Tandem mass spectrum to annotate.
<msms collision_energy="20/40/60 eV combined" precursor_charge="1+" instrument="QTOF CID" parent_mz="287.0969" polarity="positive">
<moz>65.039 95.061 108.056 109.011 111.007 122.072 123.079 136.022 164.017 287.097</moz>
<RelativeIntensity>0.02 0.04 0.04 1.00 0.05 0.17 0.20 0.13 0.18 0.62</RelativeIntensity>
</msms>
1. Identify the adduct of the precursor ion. [M+H]+
2. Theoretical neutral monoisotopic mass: 286.0888
3. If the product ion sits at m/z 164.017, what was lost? C6H9N3
4. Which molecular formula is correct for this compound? C14H14N4OS
5. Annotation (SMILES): c1csc(-c2nc(CN3CCn4ccnc4C3)co2)c1
